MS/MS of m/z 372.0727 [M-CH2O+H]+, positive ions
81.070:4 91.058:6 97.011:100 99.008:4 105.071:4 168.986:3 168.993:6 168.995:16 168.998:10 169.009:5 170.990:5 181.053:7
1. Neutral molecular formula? C20H19NO4S2
2. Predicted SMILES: COC(=O)c1ccc(C(=O)N(Cc2cccs2)Cc2ccccc2OC)s1
3. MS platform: Bruker timsTOF Pro 2
4. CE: 40 eV
5. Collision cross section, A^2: 185.6
